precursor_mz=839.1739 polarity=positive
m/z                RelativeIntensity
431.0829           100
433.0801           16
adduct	[2M+Na]+
formula	C17H20N4O4S2
instrument	Bruker timsTOF Pro 2
collision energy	stepped 20/40/60 eV
ccs	280.0
